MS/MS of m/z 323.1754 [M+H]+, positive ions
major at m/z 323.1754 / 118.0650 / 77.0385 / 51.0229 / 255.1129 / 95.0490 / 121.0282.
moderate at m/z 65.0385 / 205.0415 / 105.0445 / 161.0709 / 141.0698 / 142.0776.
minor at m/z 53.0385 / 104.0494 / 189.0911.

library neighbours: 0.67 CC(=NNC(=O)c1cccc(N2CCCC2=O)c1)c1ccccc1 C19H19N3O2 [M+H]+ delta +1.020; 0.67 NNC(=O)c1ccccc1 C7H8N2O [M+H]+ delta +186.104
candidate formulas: C20H22N2O2 (0.0 ppm), C11H24FN6O2P (-0.4 ppm), C12H23F5N2O2 (+0.5 ppm), C17H23FN2O3 (-3.6 ppm), C13H19FN8O (+4.8 ppm); 14 CHNOPSFCl formulas within 5 ppm
formula: C20H22N2O2
fragments: 255.1129 C15H15N2O2+; 118.0650 C8H8N+; 95.0490 C6H7O+; 77.0385 C6H5+; 51.0229 C4H3+
diagnostic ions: 77.0385 = phenyl
smiles: CC(=NNC(=O)c1ccc(OC2CCCC2)cc1)c1ccccc1
instrument: Orbitrap ID-X, MSn scans merged into one pseudo-MS2
collision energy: NCE 20/30/40/60 merged
